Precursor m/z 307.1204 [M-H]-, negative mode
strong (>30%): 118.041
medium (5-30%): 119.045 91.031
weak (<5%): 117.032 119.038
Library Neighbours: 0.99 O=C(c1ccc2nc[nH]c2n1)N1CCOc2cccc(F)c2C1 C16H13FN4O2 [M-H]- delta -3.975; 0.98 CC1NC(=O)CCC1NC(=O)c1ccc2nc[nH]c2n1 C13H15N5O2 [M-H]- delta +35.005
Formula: C17H16N4O2
Groups: amide, benzene ring, pyridine, imidazole
Smiles: CC1COc2ccccc2CN1C(=O)c1ccc2nc[nH]c2n1
Instrument: Bruker timsTOF Pro 2
Collision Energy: 60 eV
Ccs: 173.0
